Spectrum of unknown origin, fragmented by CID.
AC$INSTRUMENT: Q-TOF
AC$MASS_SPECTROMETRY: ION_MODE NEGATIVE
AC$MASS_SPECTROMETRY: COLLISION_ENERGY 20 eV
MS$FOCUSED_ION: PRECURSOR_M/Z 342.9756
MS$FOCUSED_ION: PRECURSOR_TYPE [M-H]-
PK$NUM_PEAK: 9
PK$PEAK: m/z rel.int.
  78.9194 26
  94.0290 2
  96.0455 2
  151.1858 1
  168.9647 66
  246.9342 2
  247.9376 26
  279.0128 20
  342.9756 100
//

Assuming [M-H]-, what neutral mass results? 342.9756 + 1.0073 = 343.9829 Da.
Allowing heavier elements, C12H13BrN2O3S fits at -0.4 ppm (RDBE 7).
So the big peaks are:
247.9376 C7H7BrNO2S-, loss of C5H5NO
168.9647 C7H6Br-, loss of C5H6N2O3S
78.9194 Br-, loss of C12H12N2O3S; bromide
Suggested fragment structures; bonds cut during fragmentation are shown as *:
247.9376 *S(=O)(=O)NCc1ccccc1Br
168.9647 *Cc1ccccc1Br
Identified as Cc1conc1CS(=O)(=O)NCc1ccccc1Br (molecular formula C12H13BrN2O3S).
